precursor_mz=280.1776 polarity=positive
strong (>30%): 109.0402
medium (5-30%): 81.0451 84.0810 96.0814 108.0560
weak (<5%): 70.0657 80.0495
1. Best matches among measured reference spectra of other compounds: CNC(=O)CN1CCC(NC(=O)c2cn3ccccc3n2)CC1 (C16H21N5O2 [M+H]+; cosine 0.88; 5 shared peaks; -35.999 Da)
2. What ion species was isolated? [M+H]+
3. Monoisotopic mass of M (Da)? 279.1695
4. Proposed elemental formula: C13H21N5O2
5. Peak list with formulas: 109.0402 C5H5N2O+, 108.0560 C5H6N3+, 96.0814 C6H10N+, 84.0810 C5H10N+, 81.0451 C4H5N2+
6. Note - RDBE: 6
7. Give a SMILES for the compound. CNC(=O)CN1CCC(NC(=O)c2c[nH]c(C)n2)CC1
8. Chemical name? 2-methyl-N-{1-[(methylcarbamoyl)methyl]piperidin-4-yl}-1H-imidazole-4-carboxamide
9. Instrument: Bruker timsTOF Pro 2
10. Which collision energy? 60 eV
11. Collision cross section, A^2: 168.9
